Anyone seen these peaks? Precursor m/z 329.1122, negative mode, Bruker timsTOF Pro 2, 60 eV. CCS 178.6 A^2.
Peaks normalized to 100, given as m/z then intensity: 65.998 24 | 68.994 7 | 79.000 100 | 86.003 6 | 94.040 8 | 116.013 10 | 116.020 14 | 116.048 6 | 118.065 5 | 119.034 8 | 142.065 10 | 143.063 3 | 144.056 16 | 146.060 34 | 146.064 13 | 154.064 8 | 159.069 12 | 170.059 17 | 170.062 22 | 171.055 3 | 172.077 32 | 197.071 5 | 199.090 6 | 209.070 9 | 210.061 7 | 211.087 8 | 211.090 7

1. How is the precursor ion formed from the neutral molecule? [M-H]-
2. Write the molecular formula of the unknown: C15H17F3N2O3
3. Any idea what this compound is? N-[1-(2-oxo-1,2,3,4-tetrahydroquinolin-6-yl)ethyl]-2-(2,2,2-trifluoroethoxy)acetamide
4. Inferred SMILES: C(OCC(=O)NC(C)c1ccc2c(c1)CCC(=O)N2)C(F)(F)F
